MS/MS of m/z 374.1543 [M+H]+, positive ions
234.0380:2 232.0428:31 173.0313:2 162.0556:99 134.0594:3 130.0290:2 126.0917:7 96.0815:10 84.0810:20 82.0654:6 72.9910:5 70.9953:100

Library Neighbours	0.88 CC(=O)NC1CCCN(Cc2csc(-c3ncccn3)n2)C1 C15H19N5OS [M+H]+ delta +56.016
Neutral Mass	373.1460
Formula	C19H23N3O3S
Fragments	232.0428 C12H10NO2S+; 126.0917 C7H12NO+; 96.0815 C6H10N+; 84.0810 C5H10N+; 82.0654 C5H8N+
Diagnostic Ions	84.0810 = tetrahydropyridinium (piperidine type)
Smiles	COC(=O)c1ccc(-c2nc(CN3CCCC(NC(C)=O)C3)cs2)cc1
Instrument	Bruker timsTOF Pro 2
Collision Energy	60 eV
Ccs	194.9
